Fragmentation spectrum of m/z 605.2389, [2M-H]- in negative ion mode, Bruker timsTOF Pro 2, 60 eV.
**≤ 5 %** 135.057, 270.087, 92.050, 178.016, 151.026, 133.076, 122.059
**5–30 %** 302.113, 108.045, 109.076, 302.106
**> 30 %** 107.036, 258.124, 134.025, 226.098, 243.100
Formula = C15H17N3O4
Fragments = 302.113 C15H16N3O4-, 270.087 C14H12N3O3-, 258.124 C14H16N3O2-, 226.098 C13H12N3O-, 135.057 C7H7N2O-, 134.025 C7H4NO2-, 109.076 C6H9N2-, 108.045 C6H6NO-
Smiles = COc1cc(C(=O)O)ccc1NC(=O)CCc1cnn(C)c1
